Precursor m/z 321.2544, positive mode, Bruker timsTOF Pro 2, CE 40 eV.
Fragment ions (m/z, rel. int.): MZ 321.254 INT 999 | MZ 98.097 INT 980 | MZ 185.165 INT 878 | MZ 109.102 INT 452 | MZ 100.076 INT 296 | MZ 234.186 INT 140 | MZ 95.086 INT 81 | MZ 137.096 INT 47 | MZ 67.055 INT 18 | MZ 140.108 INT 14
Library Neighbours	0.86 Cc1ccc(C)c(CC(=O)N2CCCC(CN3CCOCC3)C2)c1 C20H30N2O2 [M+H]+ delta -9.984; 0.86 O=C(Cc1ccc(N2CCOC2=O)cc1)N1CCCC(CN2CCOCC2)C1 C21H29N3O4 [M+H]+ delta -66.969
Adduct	[M+H]+
Candidate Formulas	C12H32N8S (+0.2 ppm), C16H33FN2O3 (-1.2 ppm), C19H32N2O2 (+2.3 ppm), C14H30F2N6 (-9.0 ppm); 10 CHNOPSFCl formulas within 10 ppm
Formula	C19H32N2O2
Fragments	234.186 C15H24NO+; 185.165 C10H21N2O+; 109.102 C8H13+; 100.076 C5H10NO+; 98.097 C6H12N+
Smiles	O=C(CC1CC2CCC1C2)N1CCCC(CN2CCOCC2)C1
